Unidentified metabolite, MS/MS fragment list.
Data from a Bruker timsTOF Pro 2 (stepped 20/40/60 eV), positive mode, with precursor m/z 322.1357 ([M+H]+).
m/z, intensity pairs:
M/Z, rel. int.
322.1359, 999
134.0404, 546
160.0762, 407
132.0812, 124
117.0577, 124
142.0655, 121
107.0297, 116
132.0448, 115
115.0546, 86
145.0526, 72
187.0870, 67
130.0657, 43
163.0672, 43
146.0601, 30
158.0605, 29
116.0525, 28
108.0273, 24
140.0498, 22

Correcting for [M+H]+, the parent compound comes out at 322.1357 - 1.0073 = 321.1284 Da.
Of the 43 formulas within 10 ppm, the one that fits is C19H16FN3O (+2.1 ppm, RDBE 13).
Proposed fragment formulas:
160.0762 C10H10NO+, loss of C9H7FN2
142.0655 C10H8N+, loss of C9H9FN2O
134.0404 C8H5FN+, loss of C11H12N2O
132.0812 C9H10N+, loss of C10H7FN2O
117.0577 C8H7N+, loss of C11H10FN2O
Cleavage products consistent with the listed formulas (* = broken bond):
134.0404 *Cc1ccc(C#N)cc1F
117.0577 *Cc1ccc(C#N)cc1*
Solution: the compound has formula C19H16FN3O and SMILES N#Cc1ccc(CN2CCC3(C2)C(=O)Nc2ccccc23)c(F)c1.
